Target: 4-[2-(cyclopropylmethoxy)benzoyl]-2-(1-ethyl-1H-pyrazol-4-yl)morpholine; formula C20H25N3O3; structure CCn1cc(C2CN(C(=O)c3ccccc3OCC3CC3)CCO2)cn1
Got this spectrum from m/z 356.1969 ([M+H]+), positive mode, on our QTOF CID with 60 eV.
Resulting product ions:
182.1299	13	C9H16N3O+
139.0875	13	C7H11N2O+
137.0955	19
122.0721	7	C6H8N3+
121.0295	100	C7H5O2+
109.0771	12	C6H9N2+
97.0767	8	C5H9N2+
95.0608	7	C5H7N2+
95.0244	9	C4H3N2O+
93.0361	20	C6H5O+
91.0549	11	C7H7+
86.0607	14	C4H8NO+
Ion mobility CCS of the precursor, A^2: 186.3
